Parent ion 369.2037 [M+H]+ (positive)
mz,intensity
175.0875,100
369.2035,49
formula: C19H24N6O2
precursor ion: C19H25N6O2+
smiles: NC(=O)c1cc(C2CCCN(C(=O)c3ccc(N4CCCC4)nc3)C2)n[nH]1
name: 3-{1-[6-(pyrrolidin-1-yl)pyridine-3-carbonyl]piperidin-3-yl}-1H-pyrazole-5-carboxamide
instrument: Bruker timsTOF Pro 2
collision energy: 20 eV
ccs: 185.6
